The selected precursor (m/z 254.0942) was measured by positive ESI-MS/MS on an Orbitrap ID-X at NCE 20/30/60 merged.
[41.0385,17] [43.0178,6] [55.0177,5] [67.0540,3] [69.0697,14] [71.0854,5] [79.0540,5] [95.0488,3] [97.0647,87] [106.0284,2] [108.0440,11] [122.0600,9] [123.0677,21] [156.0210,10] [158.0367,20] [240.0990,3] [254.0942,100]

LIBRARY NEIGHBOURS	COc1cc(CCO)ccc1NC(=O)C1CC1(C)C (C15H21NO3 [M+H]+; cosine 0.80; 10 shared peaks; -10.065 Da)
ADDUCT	[M+H]+
FORMULA	C13H16ClNO2
SMILES	COc1ccc(NC(=O)C2CC2(C)C)cc1Cl
